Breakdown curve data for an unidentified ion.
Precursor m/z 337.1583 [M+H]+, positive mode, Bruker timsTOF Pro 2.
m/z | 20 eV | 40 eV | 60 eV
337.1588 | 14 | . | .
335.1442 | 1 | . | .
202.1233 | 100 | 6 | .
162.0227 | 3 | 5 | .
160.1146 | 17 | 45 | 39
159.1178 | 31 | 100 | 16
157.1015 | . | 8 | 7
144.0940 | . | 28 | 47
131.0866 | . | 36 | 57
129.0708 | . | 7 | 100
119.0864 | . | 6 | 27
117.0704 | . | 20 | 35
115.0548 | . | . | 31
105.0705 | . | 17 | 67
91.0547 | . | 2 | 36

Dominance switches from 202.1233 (C13H16NO+) to 129.0708 (C10H9+) across the collision energy range.
1. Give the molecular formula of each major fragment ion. 202.1233 C13H16NO+, 159.1178 C12H15+, 144.0940 C11H12+, 131.0866 C10H11+, 129.0708 C10H9+, 119.0864 C9H11+, 117.0704 C9H9+, 115.0548 C9H7+
2. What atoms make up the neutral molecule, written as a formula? C17H24N2O3S
3. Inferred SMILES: CC(C)c1cccc2c1CCN(C(=O)N1CCS(=O)(=O)CC1)C2
4. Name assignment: 4-[5-(propan-2-yl)-1,2,3,4-tetrahydroisoquinoline-2-carbonyl]-1lambda6-thiomorpholine-1,1-dione
